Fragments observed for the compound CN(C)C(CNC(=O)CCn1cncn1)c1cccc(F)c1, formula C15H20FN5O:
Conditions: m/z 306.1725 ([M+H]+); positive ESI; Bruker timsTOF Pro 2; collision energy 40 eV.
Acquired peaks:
strong (>30%): 98.0969 138.0718
medium (5-30%): 86.0962 192.0805 192.0853
weak (<5%): 70.0403 118.0656 150.0720 96.0453
